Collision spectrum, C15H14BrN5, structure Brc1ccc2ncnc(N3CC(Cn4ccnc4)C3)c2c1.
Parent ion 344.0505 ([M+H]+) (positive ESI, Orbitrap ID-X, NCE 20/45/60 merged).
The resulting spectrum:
m/z	интенсивность [%]	отнесение
81.044	10	C4H5N2+
94.065	6	C6H8N+
106.052	7	C6H6N2+
107.060	7	C6H7N2+
109.076	10	C6H9N2+
119.060	7	C7H7N2+
121.076	37	C7H9N2+
157.063	6	C9H7N3+
223.982	10	C8H7BrN3+
235.982	15	C9H7BrN3+
327.024	10	C15H12BrN4+
344.050	100	C15H15BrN5+
